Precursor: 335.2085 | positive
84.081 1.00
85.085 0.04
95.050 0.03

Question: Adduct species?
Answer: [M+H]+
Question: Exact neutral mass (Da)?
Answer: 334.2005
Question: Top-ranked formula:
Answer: C17H26N4O3
Question: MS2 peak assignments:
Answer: 95.050 C6H7O+; 84.081 C5H10N+
Question: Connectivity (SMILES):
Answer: CCc1onc(C)c1NC(=O)NC1(C(=O)NCC2CC2)CCCC1
Question: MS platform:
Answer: Bruker timsTOF Pro 2
Question: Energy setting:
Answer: 60 eV
Question: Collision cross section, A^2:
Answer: 181.1
